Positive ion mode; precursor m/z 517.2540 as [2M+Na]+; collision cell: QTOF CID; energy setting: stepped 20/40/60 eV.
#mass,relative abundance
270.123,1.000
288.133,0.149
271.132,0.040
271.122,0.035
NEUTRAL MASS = 247.1321
FORMULA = C13H17N3O2
